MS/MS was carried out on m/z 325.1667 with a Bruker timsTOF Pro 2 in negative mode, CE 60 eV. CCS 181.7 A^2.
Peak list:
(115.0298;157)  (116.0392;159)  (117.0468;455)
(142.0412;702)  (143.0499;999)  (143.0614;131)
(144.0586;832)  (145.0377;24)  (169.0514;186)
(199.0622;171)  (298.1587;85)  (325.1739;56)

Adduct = [M-H]-
Neutral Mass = 326.1743
Precursor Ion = C18H21N4O2-
Fragments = 298.1587 C17H20N3O2-; 144.0586 C8H6N3-; 142.0412 C8H4N3-
Formula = C18H22N4O2
Rdbe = 10
Groups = amide, aniline nitrogen, benzene ring, pyrimidine
Smiles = Nc1ncnc2cc(C(=O)N3CCOCC4(CCCC4)C3)ccc12
